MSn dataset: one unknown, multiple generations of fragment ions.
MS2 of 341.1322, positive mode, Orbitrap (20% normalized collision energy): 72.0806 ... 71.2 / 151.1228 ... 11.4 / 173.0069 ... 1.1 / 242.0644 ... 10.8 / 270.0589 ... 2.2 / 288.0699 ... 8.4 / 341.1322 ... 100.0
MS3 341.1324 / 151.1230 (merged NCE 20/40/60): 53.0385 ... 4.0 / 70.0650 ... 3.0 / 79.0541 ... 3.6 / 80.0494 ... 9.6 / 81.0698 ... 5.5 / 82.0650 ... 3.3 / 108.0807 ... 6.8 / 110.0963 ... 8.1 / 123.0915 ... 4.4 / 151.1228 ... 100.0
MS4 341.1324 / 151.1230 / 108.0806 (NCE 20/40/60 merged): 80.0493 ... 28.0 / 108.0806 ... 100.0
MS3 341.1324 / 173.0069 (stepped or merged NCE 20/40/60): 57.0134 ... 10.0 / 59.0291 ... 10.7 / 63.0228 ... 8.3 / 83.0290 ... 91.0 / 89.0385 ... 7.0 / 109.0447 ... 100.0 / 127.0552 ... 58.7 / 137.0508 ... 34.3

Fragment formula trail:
C16H22FN2O3S+, minus C7H7FO3S gives C9H15N2+, minus C2H5N gives C7H10N+
C16H22FN2O3S+, minus C9H16N2O gives C7H6FO2S+
Selected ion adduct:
[M+H]+
Formula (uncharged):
C16H21FN2O3S
Identify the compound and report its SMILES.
Cc1cc(F)cc(S(=O)(=O)N2CCC(C(=O)N3CCCC3)C2)c1
